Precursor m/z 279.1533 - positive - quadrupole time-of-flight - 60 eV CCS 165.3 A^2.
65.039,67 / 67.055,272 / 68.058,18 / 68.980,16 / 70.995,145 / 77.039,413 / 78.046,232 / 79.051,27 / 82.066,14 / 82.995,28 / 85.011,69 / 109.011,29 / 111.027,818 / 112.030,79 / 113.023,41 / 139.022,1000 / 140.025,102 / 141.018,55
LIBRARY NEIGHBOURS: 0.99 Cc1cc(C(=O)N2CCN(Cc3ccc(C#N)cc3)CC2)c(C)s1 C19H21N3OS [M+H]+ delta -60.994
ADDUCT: [M+H]+
CANDIDATE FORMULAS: C15H22N2OS (+2.7 ppm), C14H27ClOS (-3.9 ppm), C11H22N2O6 (-6.3 ppm), C8H19FN8S (+8.2 ppm); 18 CHNOPSFCl formulas within 10 ppm
FORMULA: C15H22N2OS
FRAGMENTS: 139.022 C7H7OS+; 111.027 C6H7S+; 78.046 C6H6+; 77.039 C6H5+; 67.055 C5H7+; 65.039 C5H5+
SMILES: Cc1cc(C(=O)NCC2CCN(C3CC3)C2)c(C)s1
